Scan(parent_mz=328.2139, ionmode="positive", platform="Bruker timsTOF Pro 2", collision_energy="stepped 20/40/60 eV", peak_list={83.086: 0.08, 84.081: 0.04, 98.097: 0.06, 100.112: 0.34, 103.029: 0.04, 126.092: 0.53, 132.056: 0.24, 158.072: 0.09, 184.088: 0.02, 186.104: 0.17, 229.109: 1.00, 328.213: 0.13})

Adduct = [M+H]+
Neutral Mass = 327.2059
Formula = C18H25N5O
Rdbe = 9
Smiles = CC1CCCN(C(=O)NC2CCN(c3ccc(C#N)cn3)CC2)C1
